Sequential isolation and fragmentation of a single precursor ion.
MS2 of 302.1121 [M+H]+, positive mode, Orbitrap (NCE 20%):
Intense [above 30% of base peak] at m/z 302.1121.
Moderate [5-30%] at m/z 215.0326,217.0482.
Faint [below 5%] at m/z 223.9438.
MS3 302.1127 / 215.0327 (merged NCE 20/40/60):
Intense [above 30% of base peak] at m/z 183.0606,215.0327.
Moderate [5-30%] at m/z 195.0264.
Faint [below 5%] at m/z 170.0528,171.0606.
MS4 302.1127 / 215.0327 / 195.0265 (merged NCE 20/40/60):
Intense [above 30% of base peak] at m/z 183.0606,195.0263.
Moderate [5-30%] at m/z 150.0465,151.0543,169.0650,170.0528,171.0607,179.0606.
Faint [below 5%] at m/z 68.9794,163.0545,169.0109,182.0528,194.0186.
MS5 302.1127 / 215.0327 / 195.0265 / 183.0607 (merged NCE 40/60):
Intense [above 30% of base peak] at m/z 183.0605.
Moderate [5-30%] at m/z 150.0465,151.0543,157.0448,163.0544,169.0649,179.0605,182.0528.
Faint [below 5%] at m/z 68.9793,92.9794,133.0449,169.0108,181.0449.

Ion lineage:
C16H17FN3S+, minus C3H9N3 gives C13H8FS+, minus FH gives C13H7S+
Which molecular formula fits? C16H16FN3S. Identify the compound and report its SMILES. Fc1ccc(Sc2ccccc2CNC2=NCCN2)cc1.
